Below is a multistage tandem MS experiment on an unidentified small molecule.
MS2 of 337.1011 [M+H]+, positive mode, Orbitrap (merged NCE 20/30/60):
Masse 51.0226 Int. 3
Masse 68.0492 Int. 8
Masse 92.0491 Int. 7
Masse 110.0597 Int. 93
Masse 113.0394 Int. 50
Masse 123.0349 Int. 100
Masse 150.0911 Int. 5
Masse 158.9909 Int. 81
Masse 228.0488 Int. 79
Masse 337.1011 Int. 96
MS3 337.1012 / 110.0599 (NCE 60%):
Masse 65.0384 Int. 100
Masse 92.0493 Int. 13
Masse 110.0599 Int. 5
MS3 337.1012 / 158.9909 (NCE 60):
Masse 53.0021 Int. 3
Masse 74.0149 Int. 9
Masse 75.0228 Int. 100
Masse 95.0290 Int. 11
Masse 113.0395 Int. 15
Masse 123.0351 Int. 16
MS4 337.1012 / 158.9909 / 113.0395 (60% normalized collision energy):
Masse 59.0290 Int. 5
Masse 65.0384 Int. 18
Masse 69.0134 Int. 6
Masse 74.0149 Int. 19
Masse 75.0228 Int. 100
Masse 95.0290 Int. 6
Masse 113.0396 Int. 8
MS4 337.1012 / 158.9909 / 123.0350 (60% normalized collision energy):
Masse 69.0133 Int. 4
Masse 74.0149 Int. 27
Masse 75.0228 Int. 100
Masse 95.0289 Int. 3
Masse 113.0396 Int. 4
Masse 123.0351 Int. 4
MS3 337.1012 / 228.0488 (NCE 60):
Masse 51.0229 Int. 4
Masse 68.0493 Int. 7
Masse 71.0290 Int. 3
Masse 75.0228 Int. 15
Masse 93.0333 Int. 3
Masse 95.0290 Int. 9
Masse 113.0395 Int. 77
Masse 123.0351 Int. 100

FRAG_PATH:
C16H18FN2O3S+, minus C10H10FNO2S gives C6H8NO+
C16H18FN2O3S+, minus C10H14N2O gives C6H4FO2S+
C16H18FN2O3S+, minus C6H7NO gives C10H11FNO2S+
{"formula": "C16H17FN2O3S", "smiles": "Cc1cccc(OC2CCN(S(=O)(=O)c3ccc(F)cc3)C2)n1"}
